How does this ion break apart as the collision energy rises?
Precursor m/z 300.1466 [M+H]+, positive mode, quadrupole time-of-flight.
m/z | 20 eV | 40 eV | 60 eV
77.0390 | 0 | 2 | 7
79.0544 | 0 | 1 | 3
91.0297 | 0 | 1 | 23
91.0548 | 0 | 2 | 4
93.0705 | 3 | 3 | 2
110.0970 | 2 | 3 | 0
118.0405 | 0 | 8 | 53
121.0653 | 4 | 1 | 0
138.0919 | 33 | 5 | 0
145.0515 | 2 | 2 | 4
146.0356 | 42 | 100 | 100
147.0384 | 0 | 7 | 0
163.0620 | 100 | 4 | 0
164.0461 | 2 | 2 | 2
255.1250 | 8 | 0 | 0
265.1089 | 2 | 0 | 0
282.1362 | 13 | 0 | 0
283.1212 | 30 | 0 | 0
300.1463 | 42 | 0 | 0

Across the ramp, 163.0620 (C7H7N4O+) is the base peak at the low end and 146.0356 (C7H4N3O+) at the high end.
{"fragments": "283.1212 C15H15N4O2+, 282.1362 C15H16N5O+, 163.0620 C7H7N4O+, 146.0356 C7H4N3O+, 138.0919 C8H12NO+, 118.0405 C6H4N3+, 91.0297 C5H3N2+", "formula": "C15H17N5O2", "smiles": "O=C1CCC(NC(=O)c2cn3cccnc3n2)C(C2CC2)N1", "name": "N-[(2S,3R)-2-cyclopropyl-6-oxopiperidin-3-yl]imidazo[1,2-a]pyrimidine-2-carboxamide"}
